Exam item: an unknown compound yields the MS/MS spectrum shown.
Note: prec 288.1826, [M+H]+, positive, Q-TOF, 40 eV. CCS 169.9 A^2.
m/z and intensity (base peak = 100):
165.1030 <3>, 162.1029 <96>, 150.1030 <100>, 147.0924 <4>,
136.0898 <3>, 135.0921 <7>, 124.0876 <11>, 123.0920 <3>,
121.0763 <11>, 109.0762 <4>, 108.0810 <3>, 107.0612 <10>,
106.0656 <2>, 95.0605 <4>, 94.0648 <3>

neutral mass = 287.1746
formula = C15H21N5O
groups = aniline nitrogen; pyrazole; pyrimidine
smiles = Cc1cc(C)nc(NC2CCOC(c3ccnn3C)C2)n1
